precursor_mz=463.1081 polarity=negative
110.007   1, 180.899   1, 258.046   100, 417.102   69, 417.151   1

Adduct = [M+HCOO]-
Neutral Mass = 418.1100
Candidate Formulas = C22H18N4O3S (-0.2 ppm), C14H14N10O6 (+0.3 ppm), C24H19ClF4 (-3.0 ppm), C15H15FN10O2S (+3.5 ppm); 114 CHNOPSFCl formulas within 5 ppm
Formula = C22H18N4O3S
Fragments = 417.102 C22H17N4O3S-
Rdbe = 16
Smiles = O=C(CSc1ccncc1)Nc1ccc(OCc2nnc(-c3ccccc3)o2)cc1
Name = N-{4-[(5-PHENYL-1,3,4-OXADIAZOL-2-YL)METHOXY]PHENYL}-2-(PYRIDIN-4-YLSULFANYL)ACETAMIDE
Instrument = Orbitrap ID-X
Collision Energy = NCE 15
